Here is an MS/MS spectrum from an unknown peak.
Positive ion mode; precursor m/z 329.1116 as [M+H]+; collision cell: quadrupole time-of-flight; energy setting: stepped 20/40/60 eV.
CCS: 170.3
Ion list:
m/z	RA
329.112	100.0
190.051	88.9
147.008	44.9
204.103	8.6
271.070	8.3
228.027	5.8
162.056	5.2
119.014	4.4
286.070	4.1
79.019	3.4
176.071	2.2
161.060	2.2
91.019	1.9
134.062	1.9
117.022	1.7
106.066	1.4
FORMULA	C15H15F3N2O3
SMILES	C=CCN(CC(F)(F)F)C(=O)c1ccc2c(c1)C(=O)NCCO2
NAME	5-oxo-N-(prop-2-en-1-yl)-N-(2,2,2-trifluoroethyl)-2,3,4,5-tetrahydro-1,4-benzoxazepine-7-carboxamide
